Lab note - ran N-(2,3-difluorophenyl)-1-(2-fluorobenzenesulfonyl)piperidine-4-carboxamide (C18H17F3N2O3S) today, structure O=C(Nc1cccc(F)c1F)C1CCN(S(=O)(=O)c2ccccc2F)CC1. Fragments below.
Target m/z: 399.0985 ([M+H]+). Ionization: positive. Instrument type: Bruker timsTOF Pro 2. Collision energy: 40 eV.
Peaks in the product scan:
m/z	rel_int
82.066	10
95.029	16
98.061	4
111.024	5
123.036	5
158.991	100
188.018	29
242.065	30
